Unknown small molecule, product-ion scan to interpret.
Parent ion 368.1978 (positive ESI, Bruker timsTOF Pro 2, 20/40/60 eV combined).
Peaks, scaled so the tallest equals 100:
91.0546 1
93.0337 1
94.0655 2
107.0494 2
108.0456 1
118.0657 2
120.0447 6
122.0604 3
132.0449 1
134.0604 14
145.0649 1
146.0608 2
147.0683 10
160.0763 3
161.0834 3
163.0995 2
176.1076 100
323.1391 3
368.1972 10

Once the [M+H]+ adduct is accounted for, M = 368.1978 - 1.0073 = 367.1905 Da.
Filtering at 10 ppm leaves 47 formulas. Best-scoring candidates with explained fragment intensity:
C21H25N3O3 +2.5 ppm, 99%
C16H26ClN7O +4.9 ppm, 100%
C14H22FN9O2 +6.7 ppm, 100%
Fragment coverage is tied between C21H25N3O3 and C16H26ClN7O; the assignment is C21H25N3O3 (+2.5 ppm, RDBE 11).
Product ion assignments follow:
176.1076 C11H14NO+, loss of C10H12N2O2
161.0834 C10H11NO+, loss of C11H15N2O2
160.0763 C10H10NO+, loss of C11H16N2O2
147.0683 C9H9NO+, loss of C12H17N2O2
134.0604 C8H8NO+, loss of C13H18N2O2
122.0604 C7H8NO+, loss of C14H18N2O2
120.0447 C7H6NO+, loss of C14H20N2O2
Match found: C21H25N3O3 / C(=O)(CN1CC(CC)Oc2ccccc21)Nc1cccc(C(=O)N(C)C)c1
